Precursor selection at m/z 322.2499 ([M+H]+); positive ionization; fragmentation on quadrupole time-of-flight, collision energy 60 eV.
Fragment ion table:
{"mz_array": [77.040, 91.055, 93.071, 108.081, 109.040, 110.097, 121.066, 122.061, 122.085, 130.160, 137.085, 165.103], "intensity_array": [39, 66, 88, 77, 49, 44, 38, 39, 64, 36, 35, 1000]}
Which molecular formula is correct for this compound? C18H31N3O2. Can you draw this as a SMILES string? CC(C)CN(CC(C)C)C(=O)Cn1nc(C(C)(C)C)ccc1=O.
